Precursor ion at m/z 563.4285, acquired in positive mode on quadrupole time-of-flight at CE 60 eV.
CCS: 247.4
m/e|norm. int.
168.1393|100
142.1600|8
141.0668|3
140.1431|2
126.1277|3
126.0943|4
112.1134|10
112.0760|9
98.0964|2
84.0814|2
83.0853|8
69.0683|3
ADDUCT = [2M+H]+
FORMULA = C15H27N3O2
NAME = 4,4-diethyl-N-[(5-oxopyrrolidin-3-yl)methyl]piperidine-1-carboxamide
SMILES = CCC1(CC)CCN(C(=O)NCC2CNC(=O)C2)CC1
